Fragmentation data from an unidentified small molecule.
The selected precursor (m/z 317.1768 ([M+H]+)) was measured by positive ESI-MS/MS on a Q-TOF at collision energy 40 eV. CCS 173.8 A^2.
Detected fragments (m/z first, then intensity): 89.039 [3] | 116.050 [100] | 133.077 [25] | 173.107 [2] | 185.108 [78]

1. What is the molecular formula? C20H20N4
2. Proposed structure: c1cc2[nH]c(C3CCCN3Cc3ccc(C#N)cc3)nc2cc1C
